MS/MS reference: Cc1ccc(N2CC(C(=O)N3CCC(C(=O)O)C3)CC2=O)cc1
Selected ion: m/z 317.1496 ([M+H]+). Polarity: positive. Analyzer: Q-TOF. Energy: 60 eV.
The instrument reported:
77.0393 6
91.0547 48
93.0703 10
98.0606 2
118.0658 3
120.0811 100
CCS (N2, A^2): 173.5
